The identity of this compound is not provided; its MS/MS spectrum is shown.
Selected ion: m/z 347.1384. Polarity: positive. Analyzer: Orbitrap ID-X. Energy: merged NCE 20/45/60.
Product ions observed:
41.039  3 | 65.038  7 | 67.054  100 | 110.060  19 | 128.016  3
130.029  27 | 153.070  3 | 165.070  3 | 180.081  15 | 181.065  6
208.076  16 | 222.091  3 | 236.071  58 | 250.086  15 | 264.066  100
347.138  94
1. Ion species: [M+H]+
2. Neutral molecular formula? C21H18N2O3
3. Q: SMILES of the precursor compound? Cc1cc(N2C(=O)c3ccccc3C2=O)ccc1C(=O)N1CC=CCC1
